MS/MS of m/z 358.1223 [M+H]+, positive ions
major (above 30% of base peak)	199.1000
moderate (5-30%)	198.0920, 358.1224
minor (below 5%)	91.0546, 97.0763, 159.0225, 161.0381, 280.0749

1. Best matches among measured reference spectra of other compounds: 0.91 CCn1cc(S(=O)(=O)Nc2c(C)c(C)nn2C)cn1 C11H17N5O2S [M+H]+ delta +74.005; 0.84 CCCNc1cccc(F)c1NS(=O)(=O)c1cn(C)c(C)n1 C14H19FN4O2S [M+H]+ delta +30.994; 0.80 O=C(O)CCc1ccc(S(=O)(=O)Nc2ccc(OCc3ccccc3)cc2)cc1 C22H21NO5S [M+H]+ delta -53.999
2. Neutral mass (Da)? 357.1147
3. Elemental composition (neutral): C18H19N3O3S
4. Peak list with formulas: 199.1000 C13H13NO+; 198.0920 C13H12NO+; 161.0381 C5H9N2O2S+; 159.0225 C5H7N2O2S+; 97.0763 C5H9N2+; 91.0546 C7H7+
5. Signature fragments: 91.0546 = benzyl/tropylium
6. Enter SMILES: CCn1cc(S(=O)(=O)Nc2cc(Cc3ccccc3)ccc2O)cn1
7. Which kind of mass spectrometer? Bruker timsTOF Pro 2
8. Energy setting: 20 eV
9. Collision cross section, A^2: 176.2
